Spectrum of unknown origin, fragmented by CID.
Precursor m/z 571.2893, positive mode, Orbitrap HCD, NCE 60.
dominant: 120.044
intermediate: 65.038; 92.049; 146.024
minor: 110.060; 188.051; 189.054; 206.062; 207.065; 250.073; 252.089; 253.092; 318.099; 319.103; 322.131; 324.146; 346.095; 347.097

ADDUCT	[M+H]+
FORMULA	C29H34N10O3
SMILES	CCn1nnc2c(N3CCOCC3)nc(-c3ccc(NC(=O)Nc4ccc(C(=O)N5CCN(C)CC5)cc4)cc3)nc21
